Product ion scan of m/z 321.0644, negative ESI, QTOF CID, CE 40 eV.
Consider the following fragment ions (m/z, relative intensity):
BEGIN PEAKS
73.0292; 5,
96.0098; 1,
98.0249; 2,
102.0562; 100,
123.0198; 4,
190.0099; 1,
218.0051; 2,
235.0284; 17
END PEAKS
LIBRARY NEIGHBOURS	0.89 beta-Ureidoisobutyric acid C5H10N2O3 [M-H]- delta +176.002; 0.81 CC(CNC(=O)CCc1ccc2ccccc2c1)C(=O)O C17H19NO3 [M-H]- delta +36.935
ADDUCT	[M-H]-
NEUTRAL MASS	322.0720
FORMULA	C15H15ClN2O4
FRAGMENTS	235.0284 C11H8ClN2O2-; 123.0198 C5H3N2O2-; 102.0562 C4H8NO2-; 73.0292 C3H5O2-
SMILES	CC(CNC(=O)Cc1coc(-c2ccc(Cl)cc2)n1)C(=O)O
